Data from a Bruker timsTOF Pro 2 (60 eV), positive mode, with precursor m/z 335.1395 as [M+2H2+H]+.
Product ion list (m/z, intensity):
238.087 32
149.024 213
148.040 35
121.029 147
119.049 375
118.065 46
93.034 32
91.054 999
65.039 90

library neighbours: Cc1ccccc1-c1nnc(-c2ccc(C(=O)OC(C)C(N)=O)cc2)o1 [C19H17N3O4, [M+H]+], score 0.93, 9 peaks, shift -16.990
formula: C15H15ClN6O
fragments: 119.049 C8H7O+, 118.065 C8H8N+, 91.054 C7H7+
smiles: c1(Cl)cc(C)ccc1NC(=O)CNc1ncnc2c1cnn2C
